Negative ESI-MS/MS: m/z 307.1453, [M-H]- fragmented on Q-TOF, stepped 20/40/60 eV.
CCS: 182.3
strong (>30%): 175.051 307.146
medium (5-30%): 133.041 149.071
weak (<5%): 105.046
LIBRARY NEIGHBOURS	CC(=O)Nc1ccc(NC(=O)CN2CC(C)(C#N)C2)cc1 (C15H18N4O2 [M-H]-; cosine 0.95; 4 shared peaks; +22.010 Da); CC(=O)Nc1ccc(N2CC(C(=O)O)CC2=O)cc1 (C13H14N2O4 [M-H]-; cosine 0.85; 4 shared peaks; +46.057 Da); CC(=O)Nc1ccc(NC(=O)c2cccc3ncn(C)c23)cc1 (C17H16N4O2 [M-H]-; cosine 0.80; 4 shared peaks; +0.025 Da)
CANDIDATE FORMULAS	C10H22FN6O2P (0.0 ppm), C19H20N2O2 (+0.3 ppm), C12H17FN8O (+5.3 ppm), C9H21FN8OS (-5.6 ppm), C7H17F5N8 (+9.5 ppm); 28 CHNOPSFCl formulas within 10 ppm
FORMULA	C19H20N2O2
PRECURSOR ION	C19H19N2O2-
GROUPS	amide; benzene ring
SMILES	C1(C(=O)Nc2ccc(NC(C)=O)cc2)CCCc2ccccc21
